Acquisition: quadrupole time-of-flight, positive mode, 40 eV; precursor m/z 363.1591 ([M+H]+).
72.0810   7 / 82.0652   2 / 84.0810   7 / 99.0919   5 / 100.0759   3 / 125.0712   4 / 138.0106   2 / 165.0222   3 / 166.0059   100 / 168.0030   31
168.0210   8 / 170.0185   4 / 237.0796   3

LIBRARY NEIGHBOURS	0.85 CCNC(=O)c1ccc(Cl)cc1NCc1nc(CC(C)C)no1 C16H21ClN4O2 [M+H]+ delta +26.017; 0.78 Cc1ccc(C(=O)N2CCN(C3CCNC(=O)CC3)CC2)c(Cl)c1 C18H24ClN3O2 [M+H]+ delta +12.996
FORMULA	C18H23ClN4O2
FRAGMENTS	168.0210 C8H7ClNO+, 166.0059 C8H5ClNO+, 72.0810 C4H10N+
SMILES	CC(C)Cc1noc(CNc2cc(Cl)ccc2C(=O)N2CCCC2)n1
